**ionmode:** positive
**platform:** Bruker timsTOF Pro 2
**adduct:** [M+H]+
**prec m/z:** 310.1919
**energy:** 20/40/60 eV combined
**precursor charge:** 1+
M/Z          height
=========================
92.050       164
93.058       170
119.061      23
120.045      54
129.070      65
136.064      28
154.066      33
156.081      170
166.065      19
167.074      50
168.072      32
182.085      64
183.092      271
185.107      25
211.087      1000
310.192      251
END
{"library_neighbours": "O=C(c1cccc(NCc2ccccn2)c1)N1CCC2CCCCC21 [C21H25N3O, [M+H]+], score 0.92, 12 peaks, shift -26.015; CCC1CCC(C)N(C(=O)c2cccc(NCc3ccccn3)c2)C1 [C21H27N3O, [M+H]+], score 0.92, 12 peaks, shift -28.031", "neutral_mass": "309.1841", "candidate_formulas": "C19H23N3O (+1.7 ppm), C16H24FN3O2 (-2.0 ppm), C12H20FN9 (+6.6 ppm); 16 CHNOPSFCl formulas within 10 ppm", "formula": "C19H23N3O", "smiles": "O=C(NC1CCCCC1)c1cccc(NCc2ccccn2)c1"}
